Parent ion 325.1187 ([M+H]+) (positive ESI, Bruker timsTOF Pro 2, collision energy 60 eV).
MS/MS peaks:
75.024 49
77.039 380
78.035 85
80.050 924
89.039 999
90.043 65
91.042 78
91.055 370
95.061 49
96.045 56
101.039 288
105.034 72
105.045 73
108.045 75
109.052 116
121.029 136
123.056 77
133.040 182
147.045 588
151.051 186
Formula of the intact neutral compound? C18H16N2O4. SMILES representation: c1(=O)cc(C(=O)NCc2ccnc(OCC)c2)oc2ccccc12.
